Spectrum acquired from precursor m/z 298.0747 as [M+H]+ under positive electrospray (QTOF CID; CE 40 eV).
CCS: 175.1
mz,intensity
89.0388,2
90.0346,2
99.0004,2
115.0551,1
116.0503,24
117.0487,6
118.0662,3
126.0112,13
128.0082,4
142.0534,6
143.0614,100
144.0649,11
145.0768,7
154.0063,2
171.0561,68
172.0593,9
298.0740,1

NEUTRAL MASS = 297.0669
PRECURSOR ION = C16H13ClN3O+
FRAGMENTS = 171.0561 C10H7N2O+; 145.0768 C9H9N2+; 142.0534 C9H6N2+; 126.0112 C6H5ClN+
FORMULA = C16H12ClN3O
RDBE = 12
GROUPS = amide, benzene ring, pyrazole, aryl chloride
SMILES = O=C(Nc1ccccc1Cl)c1cccc(-n2cccn2)c1
